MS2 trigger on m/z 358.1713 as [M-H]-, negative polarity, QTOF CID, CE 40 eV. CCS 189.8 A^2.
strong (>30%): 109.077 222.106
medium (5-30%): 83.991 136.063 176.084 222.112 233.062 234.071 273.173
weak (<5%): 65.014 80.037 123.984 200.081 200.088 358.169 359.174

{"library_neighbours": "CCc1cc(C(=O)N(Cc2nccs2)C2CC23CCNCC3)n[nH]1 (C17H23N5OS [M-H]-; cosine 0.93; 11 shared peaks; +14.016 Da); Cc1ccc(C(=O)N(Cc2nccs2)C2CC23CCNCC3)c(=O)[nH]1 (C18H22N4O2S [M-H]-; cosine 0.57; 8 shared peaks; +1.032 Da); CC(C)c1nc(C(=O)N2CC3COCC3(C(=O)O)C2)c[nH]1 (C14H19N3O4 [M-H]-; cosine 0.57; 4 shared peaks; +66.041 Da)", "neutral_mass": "359.1780", "candidate_formulas": "C18H25N5OS (+1.7 ppm), C11H26FN5O7 (-8.5 ppm), C12H30N3O7P (-9.9 ppm); 49 CHNOPSFCl formulas within 10 ppm", "formula": "C18H25N5OS", "smiles": "c1csc(CN(C(=O)c2cc(CCC)n[nH]2)C2CC23CCNCC3)n1"}
